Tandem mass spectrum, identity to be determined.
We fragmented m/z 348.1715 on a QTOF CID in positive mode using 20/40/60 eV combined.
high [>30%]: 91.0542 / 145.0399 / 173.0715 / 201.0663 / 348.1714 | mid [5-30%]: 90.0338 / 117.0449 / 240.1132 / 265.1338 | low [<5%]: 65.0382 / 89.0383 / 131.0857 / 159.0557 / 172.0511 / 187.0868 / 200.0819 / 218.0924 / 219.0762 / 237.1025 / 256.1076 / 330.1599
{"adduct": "[M+H]+", "neutral_mass": "347.1634", "precursor_ion": "C21H22N3O2+", "fragments": "240.1132 C14H14N3O+, 218.0924 C11H12N3O2+, 201.0663 C11H9N2O2+, 173.0715 C10H9N2O+, 145.0399 C8H5N2O+, 117.0449 C7H5N2+, 91.0542 C7H7+, 89.0383 C7H5+", "diagnostic_ions": "91.0542 = benzyl/tropylium", "formula": "C21H21N3O2", "rdbe": "13", "groups": "amide; benzene ring", "smiles": "CCn1nc(C(=O)N(Cc2ccccc2)C2CC2)c(=O)c2ccccc21", "name": "N-benzyl-N-cyclopropyl-1-ethyl-4-oxo-1,4-dihydrocinnoline-3-carboxamide"}
